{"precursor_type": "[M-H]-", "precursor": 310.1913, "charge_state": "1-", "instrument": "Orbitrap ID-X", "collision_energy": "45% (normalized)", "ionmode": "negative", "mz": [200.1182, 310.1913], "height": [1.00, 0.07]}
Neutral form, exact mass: 311.1998. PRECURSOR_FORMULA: C19H24N3O-. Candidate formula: C19H25N3O. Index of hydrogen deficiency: 9. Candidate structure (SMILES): c1(C2CCCN(C(=O)C3CCCCC3)C2)nc2ccccc2[nH]1.
